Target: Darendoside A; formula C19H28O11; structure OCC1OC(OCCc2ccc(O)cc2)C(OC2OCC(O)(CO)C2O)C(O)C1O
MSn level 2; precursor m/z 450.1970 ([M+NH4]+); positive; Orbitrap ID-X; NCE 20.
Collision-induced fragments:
97.0282 17
115.0388 82
133.0493 100
145.0496 16
145.0647 31
150.0760 24
217.0861 22
235.0966 17
